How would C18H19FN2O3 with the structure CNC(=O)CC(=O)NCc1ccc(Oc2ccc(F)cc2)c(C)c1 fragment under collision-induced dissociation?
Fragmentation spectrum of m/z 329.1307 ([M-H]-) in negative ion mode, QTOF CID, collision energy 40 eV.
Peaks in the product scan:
high:
111.0249 [C6H4FO-] 134.0615 [C8H8NO-] 201.0720 [C13H10FO-]
mid:
72.0449 [C3H6NO-] 95.0301 [C6H4F-] 161.0471 [C9H7NO2-] 176.0723 [C10H10NO2-] 229.1035 272.1110 [C16H15FNO2-]
low:
132.0475 177.0796 [C10H11NO2-] 256.0767
Ion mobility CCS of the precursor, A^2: 189.0
